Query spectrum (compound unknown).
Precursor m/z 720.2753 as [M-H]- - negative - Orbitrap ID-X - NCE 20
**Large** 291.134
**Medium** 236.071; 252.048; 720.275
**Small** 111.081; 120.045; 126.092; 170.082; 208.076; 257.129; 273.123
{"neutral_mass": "721.2822", "precursor_ion": "C41H42N3O7S-", "fragments": "291.134 C15H19N2O4-, 252.048 C15H10NOS-", "formula": "C41H43N3O7S", "rdbe": "22", "class": "Organoheterocyclic compounds > Azoles > Oxazoles", "groups": "amide, alcohol, thioether, benzene ring", "smiles": "O=C(CCCCCCC(=O)Nc1ccc(C2OC(CSc3nc(-c4ccccc4)c(-c4ccccc4)o3)CC(c3ccc(CO)cc3)O2)cc1)NO", "name": "Tubacin"}
